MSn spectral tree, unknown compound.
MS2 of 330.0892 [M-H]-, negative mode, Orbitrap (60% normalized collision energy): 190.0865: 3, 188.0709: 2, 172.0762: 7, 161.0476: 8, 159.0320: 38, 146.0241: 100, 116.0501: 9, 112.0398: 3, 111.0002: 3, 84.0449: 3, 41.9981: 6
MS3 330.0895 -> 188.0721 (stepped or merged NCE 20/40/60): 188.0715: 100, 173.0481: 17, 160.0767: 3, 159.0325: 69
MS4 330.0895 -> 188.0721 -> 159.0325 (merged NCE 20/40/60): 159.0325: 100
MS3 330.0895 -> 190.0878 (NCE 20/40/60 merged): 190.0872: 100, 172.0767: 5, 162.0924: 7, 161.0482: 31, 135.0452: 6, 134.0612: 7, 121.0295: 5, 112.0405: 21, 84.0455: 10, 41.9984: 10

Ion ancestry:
C18H17ClNO3- -(C7H7ClO)-> C11H10NO2- -(C2H5)-> C9H5NO2-
C18H17ClNO3- -(C7H5ClO)-> C11H12NO2-
Formula: C18H18ClNO3
Smiles: CCC(CO)NC(=O)c1ccccc1C(=O)c1ccc(Cl)cc1
